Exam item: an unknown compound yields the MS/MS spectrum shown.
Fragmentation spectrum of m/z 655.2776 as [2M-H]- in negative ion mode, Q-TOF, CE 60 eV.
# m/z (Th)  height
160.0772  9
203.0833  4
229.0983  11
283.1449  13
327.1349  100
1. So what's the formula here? C18H20N2O4
2. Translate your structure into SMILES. C(=O)(c1ccc2c(c1)CCC(=O)N2C)N1C2CCC1C(C(=O)O)C2
